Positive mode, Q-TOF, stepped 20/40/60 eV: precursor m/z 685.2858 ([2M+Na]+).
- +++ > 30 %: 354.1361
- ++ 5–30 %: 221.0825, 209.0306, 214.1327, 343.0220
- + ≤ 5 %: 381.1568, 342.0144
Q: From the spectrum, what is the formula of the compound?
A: C16H21N5OS
Q: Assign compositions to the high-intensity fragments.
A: 354.1361 C16H21N5NaOS+
Q: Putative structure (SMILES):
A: CN1CCC(CNC(=O)NCc2cscn2)C1c1cccnc1
Q: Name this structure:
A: 3-{[(2R,3S)-1-methyl-2-(pyridin-3-yl)pyrrolidin-3-yl]methyl}-1-[(1,3-thiazol-4-yl)methyl]urea
